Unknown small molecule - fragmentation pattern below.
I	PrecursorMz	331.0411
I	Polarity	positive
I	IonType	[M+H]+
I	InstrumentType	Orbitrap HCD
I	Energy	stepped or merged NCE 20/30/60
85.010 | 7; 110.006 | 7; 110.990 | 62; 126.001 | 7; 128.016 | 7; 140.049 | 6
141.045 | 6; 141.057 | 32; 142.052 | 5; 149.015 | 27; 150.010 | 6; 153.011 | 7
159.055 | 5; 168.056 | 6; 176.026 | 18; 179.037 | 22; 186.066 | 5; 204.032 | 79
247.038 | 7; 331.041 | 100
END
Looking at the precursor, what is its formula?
C15H12ClN4OS+
Identify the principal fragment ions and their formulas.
247.038 C11H8ClN4O+; 204.032 C10H7ClN3+; 179.037 C9H8ClN2+; 110.990 C5H3OS+; 85.010 C4H5S+
Identify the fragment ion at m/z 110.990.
C5H3OS+
Which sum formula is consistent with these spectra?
C15H11ClN4OS
Calculate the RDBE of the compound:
12
What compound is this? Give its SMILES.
O=C(NN=Cc1cn[nH]c1-c1ccc(Cl)cc1)c1cccs1
